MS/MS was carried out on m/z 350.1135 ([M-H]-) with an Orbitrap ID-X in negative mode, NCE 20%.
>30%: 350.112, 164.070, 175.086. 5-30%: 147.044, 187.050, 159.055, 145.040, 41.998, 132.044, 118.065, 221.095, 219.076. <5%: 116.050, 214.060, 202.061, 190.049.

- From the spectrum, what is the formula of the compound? C19H17N3O4
- Best-matching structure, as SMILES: O=C(Cn1ncc2ccccc2c1=O)NC(Cc1ccccc1)C(=O)O
